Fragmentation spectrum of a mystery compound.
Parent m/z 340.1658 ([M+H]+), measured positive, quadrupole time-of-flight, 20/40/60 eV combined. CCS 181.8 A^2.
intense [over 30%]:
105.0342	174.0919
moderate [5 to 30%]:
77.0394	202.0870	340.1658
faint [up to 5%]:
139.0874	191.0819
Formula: C19H21N3O3
Groups: amide, methoxy, benzene ring, pyridine, pyrrolidine
Smiles: COc1ccnc(N(C)C(=O)C2CCCN2C(=O)c2ccccc2)c1
Name: (2R)-1-benzoyl-N-(4-methoxypyridin-2-yl)-N-methylpyrrolidine-2-carboxamide
